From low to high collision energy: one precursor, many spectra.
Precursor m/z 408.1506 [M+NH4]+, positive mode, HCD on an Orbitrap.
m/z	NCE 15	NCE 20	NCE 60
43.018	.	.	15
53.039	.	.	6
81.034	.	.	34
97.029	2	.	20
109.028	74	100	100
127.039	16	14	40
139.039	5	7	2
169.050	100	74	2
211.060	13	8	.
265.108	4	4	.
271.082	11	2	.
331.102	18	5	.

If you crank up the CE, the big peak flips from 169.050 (C8H9O4+) to 109.028 (C6H5O2+).
Question: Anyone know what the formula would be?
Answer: C16H22O11
Question: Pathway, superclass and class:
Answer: Carbohydrates > Saccharides > Disaccharides
Question: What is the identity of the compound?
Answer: beta-D-Glucose pentaacetate
Question: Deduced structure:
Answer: CC(=O)OC1C(COC(C)=O)OC(OC(C)=O)C(OC(C)=O)C1OC(C)=O
